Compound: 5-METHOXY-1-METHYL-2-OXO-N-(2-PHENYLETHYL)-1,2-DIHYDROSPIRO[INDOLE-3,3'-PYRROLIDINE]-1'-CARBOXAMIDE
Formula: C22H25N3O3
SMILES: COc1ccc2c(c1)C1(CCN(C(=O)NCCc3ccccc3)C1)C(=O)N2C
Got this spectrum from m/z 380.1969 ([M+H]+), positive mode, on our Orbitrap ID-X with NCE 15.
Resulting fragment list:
m_z=216.1018; height=8; ann=C13H14NO2+
m_z=233.1283; height=92; ann=C13H17N2O2+
m_z=259.1075; height=37; ann=C14H15N2O3+
m_z=277.1183; height=13
m_z=380.1965; height=100; ann=C22H26N3O3+
